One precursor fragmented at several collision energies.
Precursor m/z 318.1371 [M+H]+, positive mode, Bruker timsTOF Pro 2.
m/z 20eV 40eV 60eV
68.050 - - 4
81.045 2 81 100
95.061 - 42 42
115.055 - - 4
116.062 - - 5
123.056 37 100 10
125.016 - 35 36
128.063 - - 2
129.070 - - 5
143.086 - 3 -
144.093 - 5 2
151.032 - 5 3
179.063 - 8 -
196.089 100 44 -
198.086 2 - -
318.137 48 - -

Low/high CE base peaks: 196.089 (C11H15ClN+) / 81.045 (C4H5N2+).
1. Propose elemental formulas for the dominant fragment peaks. 196.089 C11H15ClN+; 125.016 C7H6Cl+; 123.056 C6H7N2O+; 95.061 C5H7N2+; 81.045 C4H5N2+
2. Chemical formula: C17H20ClN3O
3. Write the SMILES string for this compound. O=C(CCc1c[nH]cn1)N1CCCC1Cc1ccccc1Cl
